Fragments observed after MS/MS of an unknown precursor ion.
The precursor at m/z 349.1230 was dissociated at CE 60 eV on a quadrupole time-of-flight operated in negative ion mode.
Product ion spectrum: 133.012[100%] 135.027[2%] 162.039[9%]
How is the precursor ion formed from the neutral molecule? [M+HCOO]-
Elemental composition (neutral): C16H20N2O2S
Annotated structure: O=C(NCc1cc2ccccc2s1)NC1CCCC(O)C1
